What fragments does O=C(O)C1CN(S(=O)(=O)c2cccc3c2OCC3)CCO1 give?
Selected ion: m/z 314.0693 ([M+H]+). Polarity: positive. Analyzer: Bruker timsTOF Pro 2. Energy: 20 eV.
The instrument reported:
strong (>30%): 167.0168 183.0117 268.0643
medium (5-30%): 85.0526 86.0605 100.0402 119.0500 151.0222 204.1021 270.0583 314.0696
weak (<5%): 84.0443 91.0552 135.0449 185.0079
